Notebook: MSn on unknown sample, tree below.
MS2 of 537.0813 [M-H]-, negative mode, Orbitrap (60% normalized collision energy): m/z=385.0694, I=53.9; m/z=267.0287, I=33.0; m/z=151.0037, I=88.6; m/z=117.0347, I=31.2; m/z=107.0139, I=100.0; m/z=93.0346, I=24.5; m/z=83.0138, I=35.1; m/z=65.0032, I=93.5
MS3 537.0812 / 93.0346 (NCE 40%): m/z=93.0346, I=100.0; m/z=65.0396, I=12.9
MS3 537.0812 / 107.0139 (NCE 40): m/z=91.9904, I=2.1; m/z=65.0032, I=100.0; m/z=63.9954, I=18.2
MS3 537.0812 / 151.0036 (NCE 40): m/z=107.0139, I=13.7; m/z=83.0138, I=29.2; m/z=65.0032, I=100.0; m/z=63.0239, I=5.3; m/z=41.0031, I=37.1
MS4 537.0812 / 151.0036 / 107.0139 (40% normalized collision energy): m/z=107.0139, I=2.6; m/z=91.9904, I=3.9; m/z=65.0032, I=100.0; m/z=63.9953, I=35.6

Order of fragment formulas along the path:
C30H17O10-, minus C24H12O9 gives C6H5O-
Best-fit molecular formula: C30H18O10. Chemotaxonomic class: Flavonoids / Biflavonoids and polyflavonoids. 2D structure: O=c1c(-c2c(O)cc(O)c3c(=O)cc(-c4ccc(O)cc4)oc23)c(-c2ccc(O)cc2)oc2cc(O)cc(O)c12. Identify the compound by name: 3,8'-Biapigenin.
